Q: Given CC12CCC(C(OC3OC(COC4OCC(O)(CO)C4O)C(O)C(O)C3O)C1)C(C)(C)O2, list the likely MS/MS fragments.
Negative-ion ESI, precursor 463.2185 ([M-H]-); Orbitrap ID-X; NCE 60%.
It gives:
M/Z	Int.	ion
44.998	0.232	CHO2-
59.013	1.000	C2H3O2-
71.014	0.627	C3H3O2-
73.029	0.253	C3H5O2-
85.029	0.269	C4H5O2-
89.024	0.208	C3H5O3-
101.024	0.425	C4H5O3-
113.024	0.208	C5H5O3-
